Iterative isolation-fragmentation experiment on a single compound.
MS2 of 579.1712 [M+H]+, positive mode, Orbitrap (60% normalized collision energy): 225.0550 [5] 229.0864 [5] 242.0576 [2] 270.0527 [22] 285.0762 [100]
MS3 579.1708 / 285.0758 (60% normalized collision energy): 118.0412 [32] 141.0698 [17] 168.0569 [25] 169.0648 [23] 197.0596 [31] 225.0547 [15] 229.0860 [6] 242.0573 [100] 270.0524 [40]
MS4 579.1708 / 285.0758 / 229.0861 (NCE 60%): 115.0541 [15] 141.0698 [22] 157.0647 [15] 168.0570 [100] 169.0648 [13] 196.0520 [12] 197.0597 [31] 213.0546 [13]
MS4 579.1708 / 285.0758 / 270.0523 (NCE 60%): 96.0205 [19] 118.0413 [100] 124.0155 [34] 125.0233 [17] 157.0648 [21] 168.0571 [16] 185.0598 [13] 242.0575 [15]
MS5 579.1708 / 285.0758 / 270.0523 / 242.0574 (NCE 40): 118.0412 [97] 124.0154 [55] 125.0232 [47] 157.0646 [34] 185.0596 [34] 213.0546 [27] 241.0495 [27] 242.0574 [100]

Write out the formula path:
C27H31O14+, minus C11H18O9 gives C16H13O5+, minus C2O2 gives C14H13O3+
C27H31O14+, minus C11H18O9 gives C16H13O5+, minus CH3 gives C15H10O5+, minus CO gives C14H10O4+
- Molecular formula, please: C27H30O14
- What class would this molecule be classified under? Phenylpropanoids and polyketides / Isoflavonoids
- Inferred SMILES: COc1cc2c(=O)c(-c3ccc(O)cc3)coc2cc1OC1OC(COC2OCC(O)C(O)C2O)C(O)C(O)C1O
- Name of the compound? 6''-O-xylosyl-glycitin
